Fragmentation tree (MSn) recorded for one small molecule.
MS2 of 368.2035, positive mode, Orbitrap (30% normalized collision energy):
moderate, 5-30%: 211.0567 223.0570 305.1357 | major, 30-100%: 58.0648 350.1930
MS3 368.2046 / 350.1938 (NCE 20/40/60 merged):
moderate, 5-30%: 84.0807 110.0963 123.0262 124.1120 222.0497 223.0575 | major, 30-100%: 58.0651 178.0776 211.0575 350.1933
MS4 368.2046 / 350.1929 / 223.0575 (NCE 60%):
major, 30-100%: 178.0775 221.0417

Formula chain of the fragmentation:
C23H30NOS+, minus H2O gives C23H28NS+, minus C8H17N gives C15H11S+
- Adduct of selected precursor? [M+H]+
- What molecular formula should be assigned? C23H29NOS
- Canonical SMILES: CN(C)CC1CCCCC1C1(O)c2ccccc2CSc2ccccc21
